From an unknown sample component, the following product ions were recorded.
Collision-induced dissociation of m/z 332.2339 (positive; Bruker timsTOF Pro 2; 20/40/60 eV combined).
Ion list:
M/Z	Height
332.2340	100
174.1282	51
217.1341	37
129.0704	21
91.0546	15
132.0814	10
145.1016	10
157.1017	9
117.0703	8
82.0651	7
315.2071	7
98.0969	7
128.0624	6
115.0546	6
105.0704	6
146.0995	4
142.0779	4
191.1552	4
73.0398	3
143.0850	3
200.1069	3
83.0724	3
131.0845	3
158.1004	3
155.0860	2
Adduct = [M+H]+
Formula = C19H29N3O2
Smiles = C1CN(C(=O)NC2CCOC2(C)C)CCC1(CN)c1ccccc1
Name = 4-(aminomethyl)-N-(2,2-dimethyloxolan-3-yl)-4-phenylpiperidine-1-carboxamide
